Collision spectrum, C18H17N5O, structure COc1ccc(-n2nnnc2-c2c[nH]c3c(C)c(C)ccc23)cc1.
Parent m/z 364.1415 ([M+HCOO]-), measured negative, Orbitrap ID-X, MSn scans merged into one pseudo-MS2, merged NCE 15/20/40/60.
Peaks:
s over 30%: m/z 42.0096	118.0299	169.0771	183.0802	290.1297	318.1356 [C18H16N5O-]
m 5 to 30%: m/z 167.0614	168.0692	275.1063
